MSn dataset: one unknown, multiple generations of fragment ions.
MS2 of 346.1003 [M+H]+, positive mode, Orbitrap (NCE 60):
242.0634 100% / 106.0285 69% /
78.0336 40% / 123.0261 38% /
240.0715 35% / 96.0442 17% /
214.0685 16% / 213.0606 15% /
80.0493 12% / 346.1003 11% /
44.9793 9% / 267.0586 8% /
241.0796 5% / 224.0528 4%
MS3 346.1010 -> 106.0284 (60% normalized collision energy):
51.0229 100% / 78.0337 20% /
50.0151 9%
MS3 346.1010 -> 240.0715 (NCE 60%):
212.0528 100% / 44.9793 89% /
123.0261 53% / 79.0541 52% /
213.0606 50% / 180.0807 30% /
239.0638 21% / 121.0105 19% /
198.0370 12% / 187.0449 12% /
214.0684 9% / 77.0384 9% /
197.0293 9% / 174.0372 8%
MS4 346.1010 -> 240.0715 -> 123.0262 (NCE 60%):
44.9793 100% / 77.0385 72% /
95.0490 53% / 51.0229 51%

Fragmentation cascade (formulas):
C20H16N3OS+ -(C14H12N2S)-> C6H4NO+
C20H16N3OS+ -(C6H4NO)-> C14H12N2S+
1. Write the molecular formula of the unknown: C20H15N3OS
2. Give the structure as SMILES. Cc1ccc2nc(-c3ccc(NC(=O)c4cccnc4)cc3)sc2c1
